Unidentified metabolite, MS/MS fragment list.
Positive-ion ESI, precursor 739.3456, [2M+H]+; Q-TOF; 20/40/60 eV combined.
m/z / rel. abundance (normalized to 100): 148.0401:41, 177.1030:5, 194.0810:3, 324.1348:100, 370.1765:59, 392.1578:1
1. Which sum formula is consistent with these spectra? C20H23N3O4
2. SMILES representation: c1(C)c(C(=O)Nc2ccc(N3CCCC3=O)cc2)[nH]c(C)c1C(=O)OCC
